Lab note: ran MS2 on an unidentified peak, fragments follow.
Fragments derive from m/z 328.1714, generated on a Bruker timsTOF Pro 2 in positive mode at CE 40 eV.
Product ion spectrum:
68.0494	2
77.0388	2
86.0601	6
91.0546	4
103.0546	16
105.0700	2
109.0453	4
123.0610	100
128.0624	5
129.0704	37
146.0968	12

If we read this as [M+H]+, the neutral should be 328.1714 - 1.0073 = 327.1641 Da.
Mass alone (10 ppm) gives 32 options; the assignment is C20H22FNO2, error +2.0 ppm, RDBE 10.
Top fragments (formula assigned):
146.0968 C10H12N+, loss of C10H11FO2
129.0704 C10H9+, loss of C10H14FNO2
128.0624 C10H8+, loss of C10H15FNO2
123.0610 C8H8F+, loss of C12H15NO2
109.0453 C7H6F+, loss of C13H17NO2; fluorobenzyl
103.0546 C8H7+, loss of C12H16FNO2
86.0601 C4H8NO+, loss of C16H15FO
Fragment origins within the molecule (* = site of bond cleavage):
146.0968 *C1CC(c2ccccc2)N(*)C1
123.0610 *C(C)c1ccc(F)cc1
109.0453 *C(*)c1ccc(F)cc1
86.0601 *C1CC(O)CN1*
These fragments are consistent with 3-(4-fluorophenyl)-1-(4-hydroxy-2-phenylpyrrolidin-1-yl)butan-1-one, C20H22FNO2 (CC(CC(=O)N1CC(O)CC1c1ccccc1)c1ccc(F)cc1).
